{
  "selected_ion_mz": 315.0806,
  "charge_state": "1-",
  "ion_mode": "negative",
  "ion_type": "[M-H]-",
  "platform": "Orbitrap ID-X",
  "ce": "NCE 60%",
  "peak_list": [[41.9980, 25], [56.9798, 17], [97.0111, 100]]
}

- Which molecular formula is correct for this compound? C16H16N2O3S
- Assign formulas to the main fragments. 97.0111 C5H5S-, 41.9980 CNO-
- What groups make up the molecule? amide; furan; thiophene
- Structure, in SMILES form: Cc1csc(C(=O)NCc2ccc(-c3c(C)noc3C)o2)c1
